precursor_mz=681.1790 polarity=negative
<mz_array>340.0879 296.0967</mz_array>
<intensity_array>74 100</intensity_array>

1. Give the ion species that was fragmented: [2M-H]-
2. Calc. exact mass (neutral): 341.0933
3. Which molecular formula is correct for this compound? C15H19NO6S
4. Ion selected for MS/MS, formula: C30H37N2O12S2-
5. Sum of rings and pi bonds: 7
6. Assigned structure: O=C(O)CC1CCCCN1S(=O)(=O)c1cccc2c1OCCO2
7. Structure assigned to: 2-[1-(2,3-dihydro-1,4-benzodioxine-5-sulfonyl)piperidin-2-yl]acetic acid
8. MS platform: Bruker timsTOF Pro 2
9. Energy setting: 40 eV
10. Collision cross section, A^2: 241.3
